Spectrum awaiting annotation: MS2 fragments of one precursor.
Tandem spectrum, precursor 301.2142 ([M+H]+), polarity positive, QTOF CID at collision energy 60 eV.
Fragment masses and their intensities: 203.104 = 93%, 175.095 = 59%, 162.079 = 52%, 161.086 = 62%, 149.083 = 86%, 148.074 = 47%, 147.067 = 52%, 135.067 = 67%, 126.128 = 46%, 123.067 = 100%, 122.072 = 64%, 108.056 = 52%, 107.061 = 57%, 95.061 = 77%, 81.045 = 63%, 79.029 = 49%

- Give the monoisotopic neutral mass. 300.2062
- Formula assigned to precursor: C16H25N6+
- Dominant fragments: 203.104 C9H11N6+; 162.079 C7H8N5+; 126.128 C8H16N+; 122.072 C6H8N3+; 108.056 C5H6N3+; 81.045 C4H5N2+; 79.029 C4H3N2+
- Which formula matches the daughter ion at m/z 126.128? C8H16N+
- Which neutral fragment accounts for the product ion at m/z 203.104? C7H14
- Give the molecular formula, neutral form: C16H24N6
- Sum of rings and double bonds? 8
- Predicted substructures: aniline nitrogen, piperidine, pyrazole, pyrimidine
- What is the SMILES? Cc1cc(N)n(-c2cc(N3CCC(C(C)C)CC3)ncn2)n1
- Which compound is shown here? 3-methyl-1-{6-[4-(propan-2-yl)piperidin-1-yl]pyrimidin-4-yl}-1H-pyrazol-5-amine
